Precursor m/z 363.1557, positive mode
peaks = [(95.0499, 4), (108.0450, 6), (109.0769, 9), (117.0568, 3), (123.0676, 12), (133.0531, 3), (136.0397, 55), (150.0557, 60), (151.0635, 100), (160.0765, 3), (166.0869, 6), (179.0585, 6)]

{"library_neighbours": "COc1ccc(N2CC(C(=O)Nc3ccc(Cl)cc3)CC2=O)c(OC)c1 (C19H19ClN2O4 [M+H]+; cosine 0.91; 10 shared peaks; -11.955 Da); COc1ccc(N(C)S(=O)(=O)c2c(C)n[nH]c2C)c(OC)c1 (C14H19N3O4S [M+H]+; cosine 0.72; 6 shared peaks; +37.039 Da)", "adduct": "[M+H]+", "formula": "C18H22N2O6", "fragments": "151.0635 C8H9NO2+, 150.0557 C8H8NO2+, 136.0397 C7H6NO2+", "name": "(2R)-1-[1-(2,4-dimethoxyphenyl)-5-oxopyrrolidine-3-carbonyl]pyrrolidine-2-carboxylic acid", "smiles": "COc1ccc(N2CC(C(=O)N3CCCC3C(=O)O)CC2=O)c(OC)c1", "instrument": "Bruker timsTOF Pro 2", "collision_energy": "60 eV", "ccs": "183.7"}
